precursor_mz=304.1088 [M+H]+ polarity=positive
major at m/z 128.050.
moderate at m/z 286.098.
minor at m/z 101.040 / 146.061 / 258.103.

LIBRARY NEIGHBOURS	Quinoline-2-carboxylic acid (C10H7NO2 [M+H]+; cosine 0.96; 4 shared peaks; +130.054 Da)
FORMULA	C18H13N3O2
PRECURSOR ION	C18H14N3O2+
FRAGMENTS	286.098 C18H12N3O+; 128.050 C9H6N+
NEUTRAL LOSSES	H2O (water) to 286.098
NAME	N-(2-oxo-2,3-dihydro-1H-indol-5-yl)quinoline-2-carboxamide
SMILES	O=C1Cc2cc(NC(=O)c3ccc4ccccc4n3)ccc2N1
INSTRUMENT	Bruker timsTOF Pro 2
COLLISION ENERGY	40 eV
CCS	176.6
